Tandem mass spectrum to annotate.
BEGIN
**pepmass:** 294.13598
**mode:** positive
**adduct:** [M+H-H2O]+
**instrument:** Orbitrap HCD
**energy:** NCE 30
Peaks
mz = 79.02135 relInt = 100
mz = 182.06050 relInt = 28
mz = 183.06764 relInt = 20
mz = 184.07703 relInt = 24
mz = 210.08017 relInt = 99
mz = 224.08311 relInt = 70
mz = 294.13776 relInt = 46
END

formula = C16H17N5O2
smiles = CCCn1nnc(NC(=O)COc2ccc3ccccc3c2)n1
